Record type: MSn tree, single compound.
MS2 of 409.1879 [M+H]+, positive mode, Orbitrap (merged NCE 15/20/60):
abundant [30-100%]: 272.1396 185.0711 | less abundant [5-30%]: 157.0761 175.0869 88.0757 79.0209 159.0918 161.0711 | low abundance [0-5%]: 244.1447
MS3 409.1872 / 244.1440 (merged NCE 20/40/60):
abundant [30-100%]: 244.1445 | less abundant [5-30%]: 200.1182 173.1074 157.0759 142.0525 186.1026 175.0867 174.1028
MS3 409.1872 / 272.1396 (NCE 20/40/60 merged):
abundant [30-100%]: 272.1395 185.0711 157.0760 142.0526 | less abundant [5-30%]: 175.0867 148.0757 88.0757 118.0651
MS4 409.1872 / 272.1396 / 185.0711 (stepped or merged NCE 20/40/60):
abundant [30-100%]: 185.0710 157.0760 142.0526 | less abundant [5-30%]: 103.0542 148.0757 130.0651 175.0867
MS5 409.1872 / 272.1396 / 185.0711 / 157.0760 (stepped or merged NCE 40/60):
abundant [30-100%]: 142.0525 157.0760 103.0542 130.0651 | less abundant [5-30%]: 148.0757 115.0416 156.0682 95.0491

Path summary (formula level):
C22H25N4O4+, minus C8H7NO3 gives C14H18N3O+
C22H25N4O4+, minus C7H7NO2 gives C15H18N3O2+, minus C4H9NO gives C11H9N2O+, minus CO gives C10H9N2+
Q: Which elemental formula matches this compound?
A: C22H24N4O4
Q: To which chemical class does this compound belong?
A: Organoheterocyclic compounds / Pyridopyrimidines
Q: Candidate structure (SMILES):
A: Cc1cc(C(C)Nc2ccccc2C(=O)O)c2nc(N3CCOCC3)cc(=O)n2c1
